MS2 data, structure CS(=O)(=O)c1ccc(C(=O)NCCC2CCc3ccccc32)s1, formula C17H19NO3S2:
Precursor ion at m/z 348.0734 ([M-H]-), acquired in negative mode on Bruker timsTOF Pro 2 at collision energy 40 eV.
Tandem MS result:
78.9857 (13), 80.9808 (30), 97.9827 (3), 145.9497 (2), 160.9738 (100)
CCS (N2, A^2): 188.4
